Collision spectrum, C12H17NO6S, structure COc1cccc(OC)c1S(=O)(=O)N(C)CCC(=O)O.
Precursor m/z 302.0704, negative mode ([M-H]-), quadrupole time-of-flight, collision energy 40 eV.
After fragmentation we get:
[92.025, 89]
[104.051, 187]
[107.050, 999]
[118.030, 433]
[134.061, 97]
[137.980, 77]
[150.056, 83]
[165.997, 160]
[171.011, 83]
[171.016, 82]
[182.999, 83]
[230.049, 183]
CCS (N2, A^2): 163.7
